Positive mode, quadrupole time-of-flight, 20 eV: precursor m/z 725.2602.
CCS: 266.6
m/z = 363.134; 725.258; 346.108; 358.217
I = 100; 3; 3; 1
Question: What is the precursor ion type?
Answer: [2M+H]+
Question: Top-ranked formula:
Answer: C21H18N2O4
Question: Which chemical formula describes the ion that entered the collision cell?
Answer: C42H37N4O8+
Question: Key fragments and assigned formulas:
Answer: 363.134 C21H19N2O4+; 346.108 C21H16NO4+
Question: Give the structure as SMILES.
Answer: c1cc(O)cc(C(=O)Nc2ccc(Oc3cccc(C(N)=O)c3)cc2)c1C
